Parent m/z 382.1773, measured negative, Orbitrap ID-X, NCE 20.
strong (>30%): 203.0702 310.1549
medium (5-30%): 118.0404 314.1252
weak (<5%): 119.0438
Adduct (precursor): [M-H]-
Formula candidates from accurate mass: C21H25N3O4 (+0.2 ppm), C18H29ClF3NO2 (+1.8 ppm), C15H31Cl2N5O2 (-2.4 ppm), C14H22FN9O3 (+4.2 ppm); 34 CHNOPSFCl formulas within 5 ppm
Candidate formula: C21H25N3O4
Rings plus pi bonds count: 11
Inferred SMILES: CCCc1cc(=O)oc2cc(OC(C)C(=O)NCCCn3ccnc3)ccc12
